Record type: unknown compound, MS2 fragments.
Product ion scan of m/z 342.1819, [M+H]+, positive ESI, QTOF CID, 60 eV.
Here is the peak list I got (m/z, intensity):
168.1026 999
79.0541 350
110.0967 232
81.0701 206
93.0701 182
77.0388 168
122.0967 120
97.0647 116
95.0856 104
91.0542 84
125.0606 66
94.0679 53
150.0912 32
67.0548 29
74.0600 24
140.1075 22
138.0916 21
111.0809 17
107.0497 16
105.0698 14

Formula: C19H23N3O3
Groups: carboxylic acid; tertiary amine; benzene ring; pyrrolidine
Smiles: O=C(O)C12CCCC1CN(Cc1nc(CCc3ccccc3)no1)C2
